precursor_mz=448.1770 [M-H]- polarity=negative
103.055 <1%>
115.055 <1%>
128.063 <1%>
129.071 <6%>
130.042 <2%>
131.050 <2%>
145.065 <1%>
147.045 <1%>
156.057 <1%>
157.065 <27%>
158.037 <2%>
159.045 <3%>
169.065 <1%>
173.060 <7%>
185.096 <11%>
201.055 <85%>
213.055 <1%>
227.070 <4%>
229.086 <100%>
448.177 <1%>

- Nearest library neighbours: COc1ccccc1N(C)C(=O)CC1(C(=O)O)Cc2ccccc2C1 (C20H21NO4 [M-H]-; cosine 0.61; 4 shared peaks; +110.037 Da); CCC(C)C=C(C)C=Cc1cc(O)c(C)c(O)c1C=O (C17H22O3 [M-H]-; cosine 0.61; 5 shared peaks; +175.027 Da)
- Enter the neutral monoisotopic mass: 449.1838
- Formula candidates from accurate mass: C26H27NO6 (+1.0 ppm), C14H30F3N7O2S2 (-2.6 ppm), C11H25F6N7O5 (+4.8 ppm); 91 CHNOPSFCl formulas within 5 ppm
- Neutral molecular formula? C26H27NO6
- Top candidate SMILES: O(c1ccc2c3c(c(=O)oc2c1C)CCCC3)C(C)C(=O)NC(Cc1ccccc1)C(=O)O
- Which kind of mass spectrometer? Orbitrap ID-X, MSn scans merged into one pseudo-MS2
- Which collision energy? stepped or merged NCE 20/30/40/60
